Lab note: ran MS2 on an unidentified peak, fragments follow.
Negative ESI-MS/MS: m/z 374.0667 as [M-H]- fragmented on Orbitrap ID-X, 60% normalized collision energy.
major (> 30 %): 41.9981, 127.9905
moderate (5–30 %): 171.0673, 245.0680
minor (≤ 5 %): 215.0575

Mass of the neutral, [M-H]- basis: 374.0667 + 1.0073 = 375.0740 Da
67 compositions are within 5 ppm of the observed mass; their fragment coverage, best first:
C16H14ClN5O4 +1.5 ppm, 100%
C15H14N5O5P +1.9 ppm, 100%
C14H13N7O4S -2.7 ppm, 100%
Both C16H14ClN5O4 and C15H14N5O5P account for the product ions equally. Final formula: C16H14ClN5O4 (+1.5 ppm, RDBE 12).
Assign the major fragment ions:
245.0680 C11H9N4O3-, loss of C5H4ClNO
127.9905 C5H3ClNO-, loss of C11H10N4O3
41.9981 CNO-, loss of C15H13ClN4O3; cyanate
Fragment-to-structure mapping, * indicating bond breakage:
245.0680 *CCNC(=O)c1cnc2c(c1)c(=O)[nH]c(=O)n2C
127.9905 *Oc1ncccc1Cl
Assigned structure Cn1c(=O)[nH]c(=O)c2cc(C(=O)NCCOc3ncccc3Cl)cnc21; molecular formula C16H14ClN5O4.
